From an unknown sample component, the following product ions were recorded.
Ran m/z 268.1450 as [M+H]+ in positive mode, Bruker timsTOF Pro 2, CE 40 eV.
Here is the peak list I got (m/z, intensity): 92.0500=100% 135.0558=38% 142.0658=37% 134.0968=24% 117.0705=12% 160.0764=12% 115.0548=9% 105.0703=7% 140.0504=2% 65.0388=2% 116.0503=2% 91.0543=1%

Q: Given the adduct [M+H]+, what is the neutral mass? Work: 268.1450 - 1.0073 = 267.1377 Da.
For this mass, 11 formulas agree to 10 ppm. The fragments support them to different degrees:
C16H17N3O +2.1 ppm, 100%
C13H18FN3O2 -2.2 ppm, 84%
C14H22NO2P -4.1 ppm, 69%
C9H14FN9 +7.9 ppm, 79%
C16H17N3O was retained as the molecular formula: +2.1 ppm, RDBE 10, best fragment agreement.
With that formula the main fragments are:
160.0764 C10H10NO+, loss of C6H8N2
142.0658 C10H8N+, loss of C6H10N2O
135.0558 C7H7N2O+, loss of C9H11N
134.0968 C9H12N+, loss of C7H6N2O
117.0705 C9H9+, loss of C7H9N3O
115.0548 C9H7+, loss of C7H11N3O
92.0500 C6H6N+, loss of C10H12N2O
Substructures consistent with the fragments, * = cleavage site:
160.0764 *C(=O)N1CCc2ccccc2C1
135.0558 *C(=O)NCc1ccccn1
134.0968 *N1CCc2ccccc2C1
117.0705 *CCc1ccccc1C*
Confirmed: O=C(NCc1ccccn1)N1CCc2ccccc2C1 (C16H17N3O).
